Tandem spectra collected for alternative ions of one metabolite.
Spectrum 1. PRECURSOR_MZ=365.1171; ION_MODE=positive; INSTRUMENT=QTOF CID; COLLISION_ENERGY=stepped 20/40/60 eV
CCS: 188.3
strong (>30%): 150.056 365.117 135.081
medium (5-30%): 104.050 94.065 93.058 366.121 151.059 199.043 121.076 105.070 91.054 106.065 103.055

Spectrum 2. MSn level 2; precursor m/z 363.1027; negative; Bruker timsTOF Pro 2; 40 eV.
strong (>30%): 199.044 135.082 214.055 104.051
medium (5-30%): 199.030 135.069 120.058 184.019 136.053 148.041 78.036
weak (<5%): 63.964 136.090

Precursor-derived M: 364.1098 from 365.1171 as [M+H]+; 364.1100 from 363.1027 as [M-H]-.
Q: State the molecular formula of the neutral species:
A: C17H20N2O5S
Q: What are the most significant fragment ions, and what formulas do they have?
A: from the [M-H]- precursor, 214.055 C9H12NO3S-, 199.044 C9H11O3S-, 135.082 C9H11O-, 135.069 C8H9NO-, 104.051 C7H6N-
Q: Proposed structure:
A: COc1cc(C)c(S(=O)(=O)NC(Cc2ccncc2)C(=O)O)cc1C
